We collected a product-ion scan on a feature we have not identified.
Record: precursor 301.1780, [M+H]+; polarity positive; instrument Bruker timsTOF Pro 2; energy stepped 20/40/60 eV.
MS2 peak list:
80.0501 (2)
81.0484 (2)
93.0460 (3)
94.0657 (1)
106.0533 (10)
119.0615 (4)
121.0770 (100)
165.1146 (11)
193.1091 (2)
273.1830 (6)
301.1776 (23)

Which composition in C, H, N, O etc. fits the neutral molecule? C15H20N6O. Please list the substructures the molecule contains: lactam; tertiary amine; piperazine; imidazole; pyrazole. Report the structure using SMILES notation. Cn1cc(N2CCN(Cc3nccn3C3CC3)CC2=O)cn1. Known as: 4-[(1-cyclopropyl-1H-imidazol-2-yl)methyl]-1-(1-methyl-1H-pyrazol-4-yl)piperazin-2-one.
